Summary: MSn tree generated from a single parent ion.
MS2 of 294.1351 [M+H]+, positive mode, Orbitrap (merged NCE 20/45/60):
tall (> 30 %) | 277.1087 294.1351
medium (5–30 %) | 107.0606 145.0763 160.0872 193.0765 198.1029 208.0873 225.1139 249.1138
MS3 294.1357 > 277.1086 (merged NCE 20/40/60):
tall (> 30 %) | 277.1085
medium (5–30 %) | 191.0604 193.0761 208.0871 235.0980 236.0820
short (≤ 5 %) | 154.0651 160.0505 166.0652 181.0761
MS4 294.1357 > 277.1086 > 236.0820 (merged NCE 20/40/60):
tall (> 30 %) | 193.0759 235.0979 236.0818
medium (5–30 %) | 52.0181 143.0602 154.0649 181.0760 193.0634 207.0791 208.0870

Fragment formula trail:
C16H16N5O+ -(H3N)-> C16H13N4O+ -(C2H3N)-> C14H10N3O+
MolecularFormula:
C16H15N5O
Compound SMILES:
Cc1ccc2ncnc(N3Cc4nc(C)[nH]c(=O)c4C3)c2c1
